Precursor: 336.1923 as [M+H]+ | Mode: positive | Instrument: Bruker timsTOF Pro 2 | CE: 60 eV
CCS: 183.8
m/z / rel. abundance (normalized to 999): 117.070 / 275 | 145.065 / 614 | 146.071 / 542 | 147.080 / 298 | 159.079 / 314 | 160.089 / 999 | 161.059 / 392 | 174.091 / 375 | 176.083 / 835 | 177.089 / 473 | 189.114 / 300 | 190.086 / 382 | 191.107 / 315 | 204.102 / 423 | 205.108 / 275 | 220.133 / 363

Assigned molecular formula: C17H25N3O4
2D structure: C1Cc2cc(OC)c(OC)cc2CCN1CCC(=O)NC(=O)NC
